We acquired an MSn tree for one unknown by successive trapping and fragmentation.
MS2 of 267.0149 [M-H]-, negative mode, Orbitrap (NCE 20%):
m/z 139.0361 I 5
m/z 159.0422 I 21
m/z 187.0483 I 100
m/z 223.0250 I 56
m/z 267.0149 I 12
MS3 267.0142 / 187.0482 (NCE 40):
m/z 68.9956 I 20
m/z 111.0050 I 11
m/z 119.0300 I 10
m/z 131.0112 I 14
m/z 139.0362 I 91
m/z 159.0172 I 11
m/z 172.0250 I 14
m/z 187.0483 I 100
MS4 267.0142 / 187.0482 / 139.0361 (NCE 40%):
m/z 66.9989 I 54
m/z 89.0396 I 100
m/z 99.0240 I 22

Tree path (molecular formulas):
C9H7ClF3N2O2-, minus CHClO2 gives C8H6F3N2-, minus FHN2 gives C8H5F2-
Q: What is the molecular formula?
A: C9H8ClF3N2O2
Q: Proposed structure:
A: O=C(O)Cn1nc(C(F)(F)F)c(Cl)c1C1CC1
